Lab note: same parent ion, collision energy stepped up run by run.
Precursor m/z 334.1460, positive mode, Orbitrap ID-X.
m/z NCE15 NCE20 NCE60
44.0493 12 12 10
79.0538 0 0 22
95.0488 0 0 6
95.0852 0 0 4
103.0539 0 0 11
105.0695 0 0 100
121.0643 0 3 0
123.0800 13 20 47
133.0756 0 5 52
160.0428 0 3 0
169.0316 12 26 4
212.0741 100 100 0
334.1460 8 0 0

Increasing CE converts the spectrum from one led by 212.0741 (C10H14NO2S+) to one led by 105.0695 (C8H9+).
State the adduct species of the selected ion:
[M+H]+
Molecular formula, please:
C18H23NO3S
Structure, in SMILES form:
c1(C)cc(S(=O)(=O)NCCOc2cc(C)cc(C)c2)ccc1C
